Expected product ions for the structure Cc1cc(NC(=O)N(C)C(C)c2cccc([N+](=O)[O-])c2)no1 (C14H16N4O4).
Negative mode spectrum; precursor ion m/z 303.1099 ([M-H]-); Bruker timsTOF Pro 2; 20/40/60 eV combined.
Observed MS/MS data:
Peak m/z	Rel. Int.	Ion
82.030	0.080	C4H4NO-
92.027	0.040	C4H2N3-
96.033	0.073	C4H4N2O-
97.040	0.116	C4H5N2O-
122.025	0.133	C6H4NO2-
123.021	0.027	C5H3N2O2-
136.040	0.058	C7H6NO2-
139.089	0.027	C7H11N2O-
153.053	0.061
164.061	0.022	C8H8N2O2-
175.050	0.067	C9H7N2O2-
178.050	0.120	C9H8NO3-
179.083	0.194	C9H11N2O2-
227.056	0.021	C11H7N4O2-
228.076	0.109
244.073	0.044
246.089	0.188
261.100	0.132	C12H13N4O3-
288.085	0.036	C13H12N4O4-
303.111	1.000	C14H15N4O4-
